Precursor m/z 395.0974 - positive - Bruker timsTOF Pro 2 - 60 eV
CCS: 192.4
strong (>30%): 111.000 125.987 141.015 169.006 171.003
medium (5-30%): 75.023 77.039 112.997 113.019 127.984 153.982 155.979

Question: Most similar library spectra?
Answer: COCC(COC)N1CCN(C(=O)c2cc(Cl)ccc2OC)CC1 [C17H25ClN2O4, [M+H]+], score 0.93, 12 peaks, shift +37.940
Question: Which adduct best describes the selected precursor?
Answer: [M+H]+
Question: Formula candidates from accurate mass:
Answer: C19H17ClF2N2O3 (+1.4 ppm), C9H24Cl2N8OS2 (+2.5 ppm), C10H21F2N4O6PS (+3.5 ppm); 199 CHNOPSFCl formulas within 10 ppm
Question: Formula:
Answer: C19H17ClF2N2O3
Question: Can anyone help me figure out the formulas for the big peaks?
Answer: 141.015 C7H3F2O+; 113.019 C6H3F2+; 77.039 C6H5+
Question: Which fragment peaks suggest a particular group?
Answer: 77.039 = phenyl
Question: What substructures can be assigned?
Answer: amide, methoxy, benzene ring, piperazine, aryl fluoride, aryl chloride
Question: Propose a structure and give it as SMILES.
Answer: COc1ccc(Cl)cc1C(=O)N1CCN(C(=O)c2ccc(F)cc2F)CC1
